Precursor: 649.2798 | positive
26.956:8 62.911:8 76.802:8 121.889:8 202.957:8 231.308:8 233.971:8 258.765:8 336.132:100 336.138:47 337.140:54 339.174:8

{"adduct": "[2M+Na]+", "formula": "C14H23N3O3S", "precursor_ion": "C28H46N6NaO6S2+", "rdbe": "5", "instrument": "Bruker timsTOF Pro 2", "collision_energy": "stepped 20/40/60 eV", "ccs": "255.9"}
